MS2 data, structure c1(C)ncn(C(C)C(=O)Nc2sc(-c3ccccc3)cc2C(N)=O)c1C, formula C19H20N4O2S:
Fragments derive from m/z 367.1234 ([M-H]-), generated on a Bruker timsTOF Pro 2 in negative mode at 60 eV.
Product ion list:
+++ [> 30 %]: 95.0619 [C5H7N2-]	140.0510	173.0307 [C10H7NS-]	183.0570	200.0181 [C11H6NOS-]
++ [5–30 %]: 139.0418	157.0106 [C10H5S-]	165.0461	174.0384 [C10H8NS-]	216.0357 [C11H8N2OS-]	253.0445 [C14H9N2OS-]
+ [≤ 5 %]: 146.0192
